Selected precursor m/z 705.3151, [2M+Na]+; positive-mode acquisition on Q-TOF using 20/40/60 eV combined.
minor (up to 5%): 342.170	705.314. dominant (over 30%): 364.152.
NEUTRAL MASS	341.1627
FORMULA	C20H23NO4
FRAGMENTS	364.152 C20H23NNaO4+
RDBE	10
